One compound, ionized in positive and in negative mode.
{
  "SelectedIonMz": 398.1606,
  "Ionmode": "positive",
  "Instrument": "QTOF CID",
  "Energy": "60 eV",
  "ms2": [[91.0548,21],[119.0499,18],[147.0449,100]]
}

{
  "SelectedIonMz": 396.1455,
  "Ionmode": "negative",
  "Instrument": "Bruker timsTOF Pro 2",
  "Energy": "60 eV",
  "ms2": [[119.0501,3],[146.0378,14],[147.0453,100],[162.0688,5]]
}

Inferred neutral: 397.1533 from 398.1606 as [M+H]+; 397.1528 from 396.1455 as [M-H]-
Which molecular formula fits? C22H23NO6. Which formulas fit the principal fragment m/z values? from the [M+H]+ precursor, 147.0449 C9H7O2+, 119.0499 C8H7O+, 91.0548 C7H7+. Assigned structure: COc1cc2c(cc1OC)C(CC(=O)O)N(C(=O)c1ccc3c(c1)CCO3)CC2.
